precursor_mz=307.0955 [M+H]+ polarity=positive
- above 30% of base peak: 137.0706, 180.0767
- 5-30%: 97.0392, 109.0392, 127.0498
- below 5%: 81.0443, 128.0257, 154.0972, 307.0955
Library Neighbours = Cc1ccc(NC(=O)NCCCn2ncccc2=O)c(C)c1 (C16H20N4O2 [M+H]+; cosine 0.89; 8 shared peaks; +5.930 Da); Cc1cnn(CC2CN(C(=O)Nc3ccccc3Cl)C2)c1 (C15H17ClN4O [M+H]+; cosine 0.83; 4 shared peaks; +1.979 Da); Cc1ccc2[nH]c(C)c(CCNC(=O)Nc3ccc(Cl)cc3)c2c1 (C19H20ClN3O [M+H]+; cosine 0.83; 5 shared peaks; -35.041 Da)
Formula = C14H15ClN4O2
Fragments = 180.0767 C8H10N3O2+; 137.0706 C7H9N2O+; 109.0392 C5H5N2O+; 97.0392 C4H5N2O+
Smiles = O=C(NCCCn1ncccc1=O)Nc1ccc(Cl)cc1
Instrument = Orbitrap ID-X
Collision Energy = stepped or merged NCE 15/20/60
